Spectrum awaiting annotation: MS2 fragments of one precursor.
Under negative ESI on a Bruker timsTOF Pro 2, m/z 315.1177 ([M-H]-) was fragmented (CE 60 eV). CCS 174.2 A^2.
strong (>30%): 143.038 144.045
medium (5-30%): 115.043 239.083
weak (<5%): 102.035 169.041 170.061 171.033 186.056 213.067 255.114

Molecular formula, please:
C17H20N2O2S
Translate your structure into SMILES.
CC(C)C1CN(C(=O)c2c[nH]c3ccccc3c2=O)CCS1
What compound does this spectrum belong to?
3-[2-(propan-2-yl)thiomorpholine-4-carbonyl]-1,4-dihydroquinolin-4-one
